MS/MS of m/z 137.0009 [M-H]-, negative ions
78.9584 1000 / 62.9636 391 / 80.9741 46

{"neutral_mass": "138.0082", "candidate_formulas": "C3H7O4P (-0.1 ppm), C4H7ClO3 (-1.4 ppm)", "formula": "C3H7O4P", "fragments": "80.9741 H2O3P-; 78.9584 O3P-; 62.9636 O2P-", "diagnostic_ions": "78.9584 = metaphosphate", "name": "Fosfomycin", "smiles": "CC1OC1P(=O)(O)O", "main_family": "Streptomycetaceae", "instrument": "Orbitrap ID-X", "collision_energy": "NCE 60%"}
